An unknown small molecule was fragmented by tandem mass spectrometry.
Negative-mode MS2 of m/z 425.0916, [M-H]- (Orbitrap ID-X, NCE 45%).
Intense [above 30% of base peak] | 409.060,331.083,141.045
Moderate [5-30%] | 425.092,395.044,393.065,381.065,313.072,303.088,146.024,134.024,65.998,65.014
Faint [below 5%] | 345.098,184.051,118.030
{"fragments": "409.060 C19H13N4O5S-; 395.044 C18H11N4O5S-; 393.065 C19H13N4O4S-; 381.065 C18H13N4O4S-; 345.098 C19H13N4O3-; 331.083 C18H11N4O3-; 313.072 C18H9N4O2-; 303.088 C17H11N4O2-", "formula": "C20H18N4O5S", "groups": "methoxy, benzene ring, pyrazole, pyrimidine", "smiles": "O=S(C)(=O)c1nn(-c2ccccc2)c2nc(-c3cccc(OC)c3OC)[nH]c(=O)c12", "name": "6-(2,3-dimethoxyphenyl)-3-(methylsulfonyl)-1-phenyl-1,5-dihydro-4H-pyrazolo[3,4-d]pyrimidin-4-one"}
